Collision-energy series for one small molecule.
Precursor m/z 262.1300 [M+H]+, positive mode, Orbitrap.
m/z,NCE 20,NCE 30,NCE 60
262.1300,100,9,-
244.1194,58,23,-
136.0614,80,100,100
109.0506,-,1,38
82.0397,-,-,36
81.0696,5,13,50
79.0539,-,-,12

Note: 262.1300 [C12H16N5O2+] is the top peak at low CE, replaced by 136.0614 [C5H6N5+] once the energy is high.
{"formula": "C12H15N5O2", "smiles": "O=C(O)C1CCC(Nc2nccn3cnnc23)CC1"}
